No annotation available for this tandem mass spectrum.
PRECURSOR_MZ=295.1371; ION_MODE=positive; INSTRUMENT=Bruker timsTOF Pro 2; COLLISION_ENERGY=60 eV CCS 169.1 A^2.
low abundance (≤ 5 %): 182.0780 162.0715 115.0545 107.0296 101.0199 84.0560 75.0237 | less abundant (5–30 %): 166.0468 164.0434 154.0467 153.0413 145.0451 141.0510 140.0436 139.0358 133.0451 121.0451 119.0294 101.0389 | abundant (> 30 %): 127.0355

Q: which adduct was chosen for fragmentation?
[M+H]+
Which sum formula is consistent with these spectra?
C14H16F2N4O
Annotated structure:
Cn1nncc1CN1CCOC(c2ccc(F)cc2F)C1
